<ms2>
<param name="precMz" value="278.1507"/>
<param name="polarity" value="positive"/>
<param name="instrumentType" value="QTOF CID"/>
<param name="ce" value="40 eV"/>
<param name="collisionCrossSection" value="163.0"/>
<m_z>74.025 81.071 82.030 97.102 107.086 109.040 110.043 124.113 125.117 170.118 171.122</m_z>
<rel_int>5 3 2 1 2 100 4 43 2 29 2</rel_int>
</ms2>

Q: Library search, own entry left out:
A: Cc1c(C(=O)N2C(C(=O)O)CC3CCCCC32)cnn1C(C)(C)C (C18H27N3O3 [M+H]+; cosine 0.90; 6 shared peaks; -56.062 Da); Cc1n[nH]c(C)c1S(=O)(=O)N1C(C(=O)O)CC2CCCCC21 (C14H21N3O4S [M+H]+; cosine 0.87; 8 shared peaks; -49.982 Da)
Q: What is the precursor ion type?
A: [M+H]+
Q: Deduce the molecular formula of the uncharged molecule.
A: C14H19N3O3
Q: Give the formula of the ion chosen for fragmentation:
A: C14H20N3O3+
Q: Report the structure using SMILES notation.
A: C1(C(=O)O)CC2CCCCC2N1C(=O)c1cn[nH]c1C
